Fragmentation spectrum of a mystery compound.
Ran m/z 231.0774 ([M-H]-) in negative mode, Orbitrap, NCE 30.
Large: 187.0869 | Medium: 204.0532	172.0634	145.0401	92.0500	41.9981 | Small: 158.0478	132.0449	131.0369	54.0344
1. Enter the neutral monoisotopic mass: 232.0848
2. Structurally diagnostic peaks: 41.9981 = cyanate
3. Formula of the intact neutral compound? C12H12N2O3
4. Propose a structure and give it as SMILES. Cn1c(CCC(=O)O)nc(=O)c2ccccc21
